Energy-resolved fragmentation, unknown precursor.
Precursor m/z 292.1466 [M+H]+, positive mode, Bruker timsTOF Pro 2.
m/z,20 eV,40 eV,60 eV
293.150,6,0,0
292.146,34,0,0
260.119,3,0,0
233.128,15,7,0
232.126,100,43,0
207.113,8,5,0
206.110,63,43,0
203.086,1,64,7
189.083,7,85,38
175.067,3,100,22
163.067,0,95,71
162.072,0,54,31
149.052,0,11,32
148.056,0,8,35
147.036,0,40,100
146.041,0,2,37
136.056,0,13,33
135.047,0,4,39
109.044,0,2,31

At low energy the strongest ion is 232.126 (C13H15FN3+), but at high energy 147.036 (C8H4FN2+) outgrows it.
1. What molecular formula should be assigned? C15H18FN3O2
2. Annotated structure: COC(C)C(=O)N1CCN(c2cccc(F)c2C#N)CC1
